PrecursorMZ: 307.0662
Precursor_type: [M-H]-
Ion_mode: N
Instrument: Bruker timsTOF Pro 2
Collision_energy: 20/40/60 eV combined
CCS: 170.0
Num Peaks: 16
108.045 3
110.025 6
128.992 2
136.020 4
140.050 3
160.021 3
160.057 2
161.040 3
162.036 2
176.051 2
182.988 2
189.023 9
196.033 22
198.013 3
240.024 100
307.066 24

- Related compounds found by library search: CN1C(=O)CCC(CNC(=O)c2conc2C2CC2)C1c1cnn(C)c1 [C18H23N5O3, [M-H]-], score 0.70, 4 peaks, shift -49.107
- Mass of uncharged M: 308.0728
- What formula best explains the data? C15H14ClFN2O2
- Which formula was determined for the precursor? C15H13ClFN2O2-
- Best-matching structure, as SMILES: CC(NC(=O)c1conc1C1CC1)c1ccc(F)cc1Cl
